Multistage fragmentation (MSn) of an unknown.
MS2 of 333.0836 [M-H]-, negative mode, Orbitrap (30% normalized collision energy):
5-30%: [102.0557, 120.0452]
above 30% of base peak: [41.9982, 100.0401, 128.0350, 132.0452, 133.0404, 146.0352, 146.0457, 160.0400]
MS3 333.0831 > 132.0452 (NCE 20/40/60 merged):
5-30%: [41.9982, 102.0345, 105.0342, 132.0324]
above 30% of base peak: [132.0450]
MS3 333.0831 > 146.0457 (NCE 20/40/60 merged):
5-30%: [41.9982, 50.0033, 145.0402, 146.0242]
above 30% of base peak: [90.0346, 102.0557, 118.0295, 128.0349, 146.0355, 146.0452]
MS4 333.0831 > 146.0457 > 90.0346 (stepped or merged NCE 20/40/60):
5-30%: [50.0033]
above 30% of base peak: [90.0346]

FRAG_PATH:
C14H13N4O6- -(C9H5N3O2)-> C5H8NO4-
Q: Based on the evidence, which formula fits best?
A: C14H14N4O6
Q: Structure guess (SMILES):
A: O=C(O)CCC(NC(=O)Cn1nnc2ccccc2c1=O)C(=O)O
